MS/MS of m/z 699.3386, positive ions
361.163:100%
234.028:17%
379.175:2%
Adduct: [2M+Na]+
Neutral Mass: 338.1743
Formula: C19H22N4O2
Precursor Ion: C38H44N8NaO4+
Fragments: 361.163 C19H22N4NaO2+, 234.028 C11H5N3NaO2+
Smiles: CC1CCCC(C)N(C(=O)c2c[nH]n3c2nc(=O)c2ccccc23)C1
Name: 3-(2,6-dimethylazepane-1-carbonyl)-1H,5H-pyrazolo[1,5-a]quinazolin-5-one
Instrument: Bruker timsTOF Pro 2
Collision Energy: 40 eV
Ccs: 263.1
